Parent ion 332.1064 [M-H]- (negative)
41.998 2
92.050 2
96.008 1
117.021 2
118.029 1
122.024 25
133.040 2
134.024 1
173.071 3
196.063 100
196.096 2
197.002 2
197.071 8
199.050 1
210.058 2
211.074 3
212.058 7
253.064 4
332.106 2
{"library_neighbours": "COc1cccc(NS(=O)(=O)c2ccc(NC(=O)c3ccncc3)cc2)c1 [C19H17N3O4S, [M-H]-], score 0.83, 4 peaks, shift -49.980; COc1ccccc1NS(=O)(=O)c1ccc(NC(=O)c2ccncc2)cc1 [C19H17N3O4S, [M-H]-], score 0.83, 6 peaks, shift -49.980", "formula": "C16H19N3O3S", "fragments": "253.064 C11H13N2O3S-, 197.071 C12H9N2O-, 196.063 C12H8N2O-", "smiles": "n1ccc(C(=O)Nc2ccc(S(=O)(=O)NC(C)(C)C)cc2)cc1", "instrument": "Orbitrap ID-X", "collision_energy": "NCE 60%"}
